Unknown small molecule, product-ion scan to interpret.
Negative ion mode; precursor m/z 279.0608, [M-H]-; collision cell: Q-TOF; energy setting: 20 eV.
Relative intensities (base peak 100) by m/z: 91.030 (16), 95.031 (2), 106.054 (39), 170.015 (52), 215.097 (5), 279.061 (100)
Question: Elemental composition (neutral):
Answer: C13H13FN2O2S
Question: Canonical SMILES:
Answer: Cc1cccc(NS(=O)(=O)Cc2cccc(F)c2)n1
Question: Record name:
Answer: 1-(3-fluorophenyl)-N-(6-methylpyridin-2-yl)methanesulfonamide
